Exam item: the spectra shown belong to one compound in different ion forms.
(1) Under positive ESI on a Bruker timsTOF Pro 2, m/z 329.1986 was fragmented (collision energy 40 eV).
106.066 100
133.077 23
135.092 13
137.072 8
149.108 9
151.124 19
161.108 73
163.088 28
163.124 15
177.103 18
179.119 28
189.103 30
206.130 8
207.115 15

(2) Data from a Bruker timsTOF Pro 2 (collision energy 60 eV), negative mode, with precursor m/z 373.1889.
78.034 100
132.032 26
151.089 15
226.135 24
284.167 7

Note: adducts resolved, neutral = 328.1913 from 329.1986 as [M+H]+; 328.1907 from 373.1889 as [M+HCOO]-.
{"formula": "C18H24N4O2", "fragments": "from the [M+HCOO]- precursor, 151.089 C8H11N2O-; 78.034 C5H4N-", "smiles": "CCn1cc(C(=O)NC(C)c2cccnc2)c(C2CCOCC2)n1"}
